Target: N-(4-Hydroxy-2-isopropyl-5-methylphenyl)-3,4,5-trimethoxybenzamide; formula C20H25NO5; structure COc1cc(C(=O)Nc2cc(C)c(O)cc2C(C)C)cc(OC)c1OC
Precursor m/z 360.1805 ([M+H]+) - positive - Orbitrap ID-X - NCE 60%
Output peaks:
109.0643;9 C7H9O+,
122.0595;33 C7H8NO+,
124.0515;10 C7H8O2+,
139.0386;19,
139.0750;13 C8H11O2+,
152.0463;19 C8H8O3+,
154.0619;100 C8H10O3+,
195.0647;70 C10H11O4+
